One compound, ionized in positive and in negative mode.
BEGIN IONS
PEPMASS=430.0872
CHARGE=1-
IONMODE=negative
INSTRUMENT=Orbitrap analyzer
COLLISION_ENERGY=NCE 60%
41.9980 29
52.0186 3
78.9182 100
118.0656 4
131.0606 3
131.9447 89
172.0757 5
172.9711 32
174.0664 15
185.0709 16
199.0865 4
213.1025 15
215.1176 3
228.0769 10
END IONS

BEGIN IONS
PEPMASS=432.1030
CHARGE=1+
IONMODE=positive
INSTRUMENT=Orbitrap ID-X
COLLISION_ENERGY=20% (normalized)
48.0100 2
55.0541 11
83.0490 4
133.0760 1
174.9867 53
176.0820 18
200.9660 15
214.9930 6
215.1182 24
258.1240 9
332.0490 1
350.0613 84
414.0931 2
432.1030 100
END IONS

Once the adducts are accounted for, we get 431.0945 from 430.0872 as [M-H]-; 431.0957 from 432.1030 as [M+H]+.
1. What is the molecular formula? C19H22BrN5O2
2. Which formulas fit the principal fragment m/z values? from the [M+H]+ precursor, 350.0613 C14H17BrN5O+, 215.1182 C13H15N2O+, 200.9660 C6H6BrN2O+, 176.0820 C9H10N3O+, 174.9867 C5H8BrN2+
3. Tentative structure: CC(=NNC(=O)c1c(Br)c(C)nn1C)c1cccc(NC(=O)C2CCC2)c1
